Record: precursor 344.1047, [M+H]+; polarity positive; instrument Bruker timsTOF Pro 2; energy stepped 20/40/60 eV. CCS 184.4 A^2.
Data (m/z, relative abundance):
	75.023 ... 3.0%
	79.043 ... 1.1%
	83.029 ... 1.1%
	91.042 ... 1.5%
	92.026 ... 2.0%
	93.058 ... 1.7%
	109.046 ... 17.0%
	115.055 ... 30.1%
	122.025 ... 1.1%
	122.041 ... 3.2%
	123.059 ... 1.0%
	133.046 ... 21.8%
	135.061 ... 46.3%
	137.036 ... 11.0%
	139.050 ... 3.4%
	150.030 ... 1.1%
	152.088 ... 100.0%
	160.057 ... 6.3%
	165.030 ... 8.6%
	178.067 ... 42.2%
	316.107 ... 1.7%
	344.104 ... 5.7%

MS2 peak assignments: 178.067 C10H9FNO+, 152.088 C9H11FN+, 135.061 C9H8F+, 133.046 C9H6F+, 109.046 C7H6F+
Suggest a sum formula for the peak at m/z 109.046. C7H6F+
Neutral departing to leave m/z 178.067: C7H6N2O3
Anyone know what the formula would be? C17H14FN3O4
Hydrogen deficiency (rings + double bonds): 12
What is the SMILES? O=C(Nc1cccc([N+](=O)[O-])c1)C(=O)NC1(c2cccc(F)c2)CC1
